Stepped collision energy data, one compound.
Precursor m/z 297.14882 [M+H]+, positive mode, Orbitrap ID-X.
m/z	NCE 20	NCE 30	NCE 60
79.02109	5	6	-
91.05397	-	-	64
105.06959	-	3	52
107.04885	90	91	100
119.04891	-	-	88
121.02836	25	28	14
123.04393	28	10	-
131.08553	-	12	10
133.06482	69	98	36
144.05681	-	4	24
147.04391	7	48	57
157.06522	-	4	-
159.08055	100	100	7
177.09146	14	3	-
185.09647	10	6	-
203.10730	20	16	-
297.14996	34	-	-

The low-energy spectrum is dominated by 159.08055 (C11H11O+), the high-energy spectrum by 107.04885 (C7H7O+).
Fragments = 203.10730 C13H15O2+; 177.09146 C11H13O2+; 159.08055 C11H11O+; 147.04391 C9H7O2+; 144.05681 C10H8O+; 133.06482 C9H9O+; 131.08553 C10H11+; 119.04891 C8H7O+
Formula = C19H20O3
Smiles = O=C(C=Cc1ccc(O)cc1)CCCCc1ccc(O)cc1
Name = 1,7-Bis(4-hydroxyphenyl)hept-1-en-3-one
